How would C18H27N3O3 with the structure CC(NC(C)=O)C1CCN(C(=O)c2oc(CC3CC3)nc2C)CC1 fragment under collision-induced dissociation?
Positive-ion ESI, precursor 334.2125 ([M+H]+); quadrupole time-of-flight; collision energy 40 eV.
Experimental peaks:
86.061 : 3 "C4H8NO+"
95.086 : 6 "C7H11+"
96.081 : 4 "C6H10N+"
108.081 : 23 "C7H10N+"
110.098 : 4 "C7H12N+"
112.113 : 11 "C7H14N+"
136.077 : 100 "C8H10NO+"
138.092 : 5 "C8H12NO+"
155.119 : 9 "C8H15N2O+"
164.072 : 59 "C9H10NO2+"
197.129 : 7 "C10H17N2O2+"
275.178 : 4 "C16H23N2O2+"
